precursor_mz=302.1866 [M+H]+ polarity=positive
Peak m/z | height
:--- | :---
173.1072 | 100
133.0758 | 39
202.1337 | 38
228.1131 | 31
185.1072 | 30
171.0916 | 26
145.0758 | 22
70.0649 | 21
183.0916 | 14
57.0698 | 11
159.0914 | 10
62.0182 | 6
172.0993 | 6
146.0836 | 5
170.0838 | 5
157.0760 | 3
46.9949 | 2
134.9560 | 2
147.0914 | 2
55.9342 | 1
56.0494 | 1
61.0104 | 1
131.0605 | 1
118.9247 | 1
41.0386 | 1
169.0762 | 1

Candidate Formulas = C9H25ClFN7O (0.0 ppm), C17H23N3O2 (+1.0 ppm), C12H26F3N3S (-2.1 ppm), C14H27ClF3N (+3.0 ppm), C15H28NO3P (-4.5 ppm); 9 CHNOPSFCl formulas within 5 ppm
Formula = C17H23N3O2
Fragments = 228.1131 C13H14N3O+, 202.1337 C12H16N3+, 185.1072 C12H13N2+, 173.1072 C11H13N2+, 133.0758 C8H9N2+
Neutral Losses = C5H8O2 (a Boc group, as isobutene + CO2) to 202.1337
Smiles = Cn1c(C2CCN(C(=O)OC(C)(C)C)C2)nc2ccccc21
Instrument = Orbitrap ID-X
Collision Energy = 60% (normalized)
